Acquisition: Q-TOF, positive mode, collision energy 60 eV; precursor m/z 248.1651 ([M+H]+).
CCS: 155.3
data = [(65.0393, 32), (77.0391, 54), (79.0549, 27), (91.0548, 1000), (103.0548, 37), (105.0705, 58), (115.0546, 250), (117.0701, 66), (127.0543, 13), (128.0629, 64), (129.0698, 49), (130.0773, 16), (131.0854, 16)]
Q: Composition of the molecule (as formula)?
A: C15H21NO2
Q: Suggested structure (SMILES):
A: O=C(O)CN1CCCC1C(CC)c1ccccc1
